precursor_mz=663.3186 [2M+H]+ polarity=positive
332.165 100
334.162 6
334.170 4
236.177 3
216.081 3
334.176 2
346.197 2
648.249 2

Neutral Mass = 331.1566
Formula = C14H25N3O4S
Name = 1-(1-{[1-(methoxymethyl)cyclobutyl]sulfonyl}piperidin-3-yl)imidazolidin-2-one
Smiles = COCC1(S(=O)(=O)N2CCCC(N3CCNC3=O)C2)CCC1
Instrument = Bruker timsTOF Pro 2
Collision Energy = 20 eV
Ccs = 254.9
